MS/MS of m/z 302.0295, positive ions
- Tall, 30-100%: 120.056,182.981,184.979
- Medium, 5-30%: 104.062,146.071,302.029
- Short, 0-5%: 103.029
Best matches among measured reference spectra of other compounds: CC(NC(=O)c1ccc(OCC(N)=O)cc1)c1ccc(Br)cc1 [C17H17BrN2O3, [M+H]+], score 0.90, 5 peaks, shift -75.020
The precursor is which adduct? [M+H]+
From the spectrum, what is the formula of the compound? C14H12BrN3
Double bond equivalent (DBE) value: 10
Output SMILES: CC(Nc1ccc(C#N)cn1)c1ccccc1Br
MS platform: Bruker timsTOF Pro 2
Which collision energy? 20 eV
Collision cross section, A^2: 160.1
